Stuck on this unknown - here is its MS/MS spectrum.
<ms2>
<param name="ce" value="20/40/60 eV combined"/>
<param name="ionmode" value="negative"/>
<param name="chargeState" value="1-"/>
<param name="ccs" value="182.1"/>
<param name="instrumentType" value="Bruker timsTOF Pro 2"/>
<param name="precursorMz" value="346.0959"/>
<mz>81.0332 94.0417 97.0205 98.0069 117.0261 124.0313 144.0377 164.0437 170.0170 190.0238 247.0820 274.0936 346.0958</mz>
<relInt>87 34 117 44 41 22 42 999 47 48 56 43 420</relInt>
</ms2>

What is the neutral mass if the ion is [M-H]-? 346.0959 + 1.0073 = 347.1032 Da.
Tolerance 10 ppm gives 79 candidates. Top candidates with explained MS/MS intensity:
C9H22ClN5O5S +0.5 ppm, 98%
C15H20ClF2N3S -0.8 ppm, 100%
C13H16F3N5OS +1.2 ppm, 100%
C16H15F2N5S +4.5 ppm, 100%
C9H23FN5O2PS2 +4.9 ppm, 99%
In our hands C13H16F3N5OS and C16H15F2N5S covered the product ions equally; we went with C13H16F3N5OS (+1.2 ppm, RDBE 7).
How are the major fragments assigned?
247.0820 C9H10F3N4O-, loss of C4H5NS
190.0238 C6H3F3N3O-, loss of C7H12N2S
170.0170 C6H2F2N3O-, loss of C7H13FN2S
164.0437 C5H5F3N3-, loss of C8H10N2OS
144.0377 C5H4F2N3-, loss of C8H11FN2OS
98.0069 C4H4NS-, loss of C9H11F3N4O
Compound: Cc1cnc(C(C)(C)NC(=O)Nc2cnn(CC(F)(F)F)c2)s1; Formula: C13H16F3N5OS
